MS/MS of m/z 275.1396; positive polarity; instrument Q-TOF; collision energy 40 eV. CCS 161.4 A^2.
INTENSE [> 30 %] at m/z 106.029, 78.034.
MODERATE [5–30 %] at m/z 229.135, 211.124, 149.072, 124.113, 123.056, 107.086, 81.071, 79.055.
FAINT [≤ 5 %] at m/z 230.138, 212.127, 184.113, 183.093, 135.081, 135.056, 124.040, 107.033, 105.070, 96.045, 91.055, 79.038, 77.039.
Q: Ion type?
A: [M+H]+
Q: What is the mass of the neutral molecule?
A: 274.1317
Q: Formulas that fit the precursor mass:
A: C8H18N8OS (-0.4 ppm), C12H19FN2O4 (-2.0 ppm), C15H18N2O3 (+2.1 ppm), C13H20F2N2S (+2.9 ppm), C9H19N6O2P (+5.9 ppm); 18 CHNOPSFCl formulas within 10 ppm
Q: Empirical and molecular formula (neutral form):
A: C15H18N2O3
Q: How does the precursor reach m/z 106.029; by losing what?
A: C9H15NO2
Q: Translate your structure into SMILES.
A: O=C(O)C1CC2CCCCC2N1C(=O)c1ccccn1
